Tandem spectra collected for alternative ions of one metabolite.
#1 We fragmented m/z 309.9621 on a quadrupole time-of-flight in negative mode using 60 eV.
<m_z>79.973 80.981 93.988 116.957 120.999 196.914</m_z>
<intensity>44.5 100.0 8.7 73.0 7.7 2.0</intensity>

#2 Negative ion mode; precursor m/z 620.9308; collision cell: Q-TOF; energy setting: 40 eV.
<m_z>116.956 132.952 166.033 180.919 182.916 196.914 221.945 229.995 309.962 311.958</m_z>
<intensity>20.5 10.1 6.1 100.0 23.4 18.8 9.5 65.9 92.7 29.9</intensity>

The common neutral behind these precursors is 310.9694 from 309.9621 as [M-H]-; 310.9690 from 620.9308 as [2M-H]-.
FORMULA: C9H10ClNO5S2
FRAGMENTS: from the [2M-H]- precursor, 309.962 C9H9ClNO5S2-; 229.995 C8H8NO3S2-; 180.919 C4H2ClO2S2-; 116.956 C4H2ClS-
SMILES: O=C(O)C1COCCN1S(=O)(=O)c1ccc(Cl)s1
